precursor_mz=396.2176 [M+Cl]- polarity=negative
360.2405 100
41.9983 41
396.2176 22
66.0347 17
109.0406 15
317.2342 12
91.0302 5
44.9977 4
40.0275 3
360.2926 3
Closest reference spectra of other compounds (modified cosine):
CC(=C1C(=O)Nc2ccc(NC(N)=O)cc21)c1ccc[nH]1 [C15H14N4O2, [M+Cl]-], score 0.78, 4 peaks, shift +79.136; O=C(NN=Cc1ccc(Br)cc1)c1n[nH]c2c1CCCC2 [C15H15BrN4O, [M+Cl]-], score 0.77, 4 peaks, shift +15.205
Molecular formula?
C19H31N5O2
Top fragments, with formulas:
360.2405 C19H30N5O2-, 66.0347 C4H4N-, 41.9983 CNO-
Putative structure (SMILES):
CN1CCC(N2CCC(CCNC(=O)c3ccc(C(N)=O)[nH]3)CC2)CC1
MS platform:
Orbitrap ID-X, MSn scans merged into one pseudo-MS2
Which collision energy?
merged NCE 15/20/30/40/60
